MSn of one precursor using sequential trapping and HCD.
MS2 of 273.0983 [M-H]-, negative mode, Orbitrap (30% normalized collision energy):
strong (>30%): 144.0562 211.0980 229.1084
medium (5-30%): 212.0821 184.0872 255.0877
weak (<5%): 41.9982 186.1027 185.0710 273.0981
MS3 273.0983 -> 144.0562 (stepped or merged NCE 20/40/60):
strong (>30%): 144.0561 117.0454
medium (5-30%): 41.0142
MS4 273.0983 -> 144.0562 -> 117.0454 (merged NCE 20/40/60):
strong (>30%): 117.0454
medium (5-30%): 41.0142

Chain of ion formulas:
C13H13N4O3- -(C5H7NO3)-> C8H6N3- -(CHN)-> C7H5N2-
FORMULA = C13H14N4O3
SMILES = NC(=O)CCC(Nc1ncnc2ccccc12)C(=O)O
